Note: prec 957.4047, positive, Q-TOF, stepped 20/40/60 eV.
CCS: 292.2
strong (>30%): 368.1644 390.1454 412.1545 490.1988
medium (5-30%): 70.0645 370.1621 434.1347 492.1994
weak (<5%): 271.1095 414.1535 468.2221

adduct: [2M+Na]+
neutral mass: 467.2090
precursor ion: C44H66N6NaO12S2+
fragments: 390.1454 C17H25N3NaO4S+; 70.0645 C4H8N+
diagnostic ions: 70.0645 = pyrrolinium (proline/pyrrolidine immonium)
formula: C22H33N3O6S
rdbe: 8
groups: amide, methoxy, sulfonamide, carbamate, benzene ring, piperidine, pyrrolidine
smiles: COc1ccc(S(=O)(=O)N2CCCCC2)cc1NC(=O)C1CCCN1C(=O)OC(C)(C)C
